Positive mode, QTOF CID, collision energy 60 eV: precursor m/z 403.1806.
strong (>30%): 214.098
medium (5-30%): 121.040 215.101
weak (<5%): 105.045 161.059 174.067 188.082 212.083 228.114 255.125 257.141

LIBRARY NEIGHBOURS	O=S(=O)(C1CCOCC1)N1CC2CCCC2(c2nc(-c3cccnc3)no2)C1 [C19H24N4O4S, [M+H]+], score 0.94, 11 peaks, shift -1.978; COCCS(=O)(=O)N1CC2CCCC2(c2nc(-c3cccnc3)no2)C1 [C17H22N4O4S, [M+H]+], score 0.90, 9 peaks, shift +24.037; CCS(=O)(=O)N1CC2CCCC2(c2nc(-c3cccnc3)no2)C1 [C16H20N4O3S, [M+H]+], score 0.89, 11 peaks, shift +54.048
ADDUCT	[M+H]+
FORMULA	C20H26N4O3S
FRAGMENTS	255.125 C14H15N4O+; 228.114 C13H14N3O+; 214.098 C12H12N3O+; 105.045 C6H5N2+
SMILES	O=S(=O)(CC1CCCC1)N1CC2CCCC2(c2nc(-c3cccnc3)no2)C1
